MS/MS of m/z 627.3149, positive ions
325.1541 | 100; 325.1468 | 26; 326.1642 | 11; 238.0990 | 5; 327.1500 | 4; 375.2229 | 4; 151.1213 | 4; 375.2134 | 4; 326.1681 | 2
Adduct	[2M+Na]+
Formula	C17H22N2O3
Groups	amide; alcohol; benzene ring; piperidine
Smiles	Cc1ccccc1C1(C(=O)N2CCCC(O)(C(N)=O)C2)CC1
Instrument	Bruker timsTOF Pro 2
Collision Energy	stepped 20/40 eV
